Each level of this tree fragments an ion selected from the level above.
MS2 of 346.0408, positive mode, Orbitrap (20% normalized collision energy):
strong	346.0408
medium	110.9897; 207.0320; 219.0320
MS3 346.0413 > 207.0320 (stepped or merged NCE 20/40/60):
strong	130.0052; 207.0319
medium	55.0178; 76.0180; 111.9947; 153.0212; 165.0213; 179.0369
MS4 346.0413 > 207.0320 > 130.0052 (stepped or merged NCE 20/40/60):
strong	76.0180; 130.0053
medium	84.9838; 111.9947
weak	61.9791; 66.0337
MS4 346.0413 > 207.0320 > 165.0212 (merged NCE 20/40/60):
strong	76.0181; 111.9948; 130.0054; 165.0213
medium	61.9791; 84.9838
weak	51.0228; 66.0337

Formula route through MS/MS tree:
C16H13ClN3O2S+ -(C6H5NOS)-> C10H8ClN2O+ -(C2H2O)-> C8H6ClN2+
Q: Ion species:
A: [M+H]+
Q: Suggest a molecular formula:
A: C16H12ClN3O2S
Q: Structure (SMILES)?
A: O=C(c1ccsc1)N1CCc2nc3ccc(Cl)cn3c(=O)c2C1
